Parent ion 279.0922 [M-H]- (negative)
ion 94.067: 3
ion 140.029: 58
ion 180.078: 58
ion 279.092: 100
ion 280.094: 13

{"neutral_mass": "280.0994", "formula": "C12H16N4O2S", "smiles": "O=C(Nc1nc(C2CC2)ns1)N1CCC2(O)CC2C1", "name": "rac-(1R,6R)-N-(3-cyclopropyl-1,2,4-thiadiazol-5-yl)-6-hydroxy-3-azabicyclo[4.1.0]heptane-3-carboxamide", "instrument": "Bruker timsTOF Pro 2", "collision_energy": "stepped 20/40/60 eV", "ccs": "169.8"}
